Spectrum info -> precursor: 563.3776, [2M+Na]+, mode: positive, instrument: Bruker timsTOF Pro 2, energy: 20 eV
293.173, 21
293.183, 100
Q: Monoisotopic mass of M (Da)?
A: 270.1943
Q: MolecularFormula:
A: C14H26N2O3
